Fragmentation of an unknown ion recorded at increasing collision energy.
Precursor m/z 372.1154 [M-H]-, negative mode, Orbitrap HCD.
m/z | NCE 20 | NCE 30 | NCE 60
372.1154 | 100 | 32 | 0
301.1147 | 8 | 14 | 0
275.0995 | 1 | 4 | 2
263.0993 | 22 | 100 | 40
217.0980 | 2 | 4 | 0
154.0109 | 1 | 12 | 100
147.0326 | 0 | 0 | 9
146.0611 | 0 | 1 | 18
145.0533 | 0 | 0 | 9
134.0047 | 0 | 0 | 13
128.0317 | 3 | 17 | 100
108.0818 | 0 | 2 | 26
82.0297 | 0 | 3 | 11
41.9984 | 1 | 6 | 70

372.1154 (C19H16F2N3O3-) is most intense at low collision energy but is overtaken by 154.0109 (C7H2F2NO-) at high collision energy.
What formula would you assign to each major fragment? 154.0109 C7H2F2NO-; 146.0611 C9H8NO-; 134.0047 C7HFNO-; 128.0317 C6H4F2N-; 108.0818 C7H10N-; 82.0297 C4H4NO-; 41.9984 CNO-. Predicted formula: C19H17F2N3O3. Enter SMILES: C#CCNC(=O)C(=O)c1c(C)c(C(=O)Nc2ccc(F)c(F)c2)n(C)c1C. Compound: GLP-26.
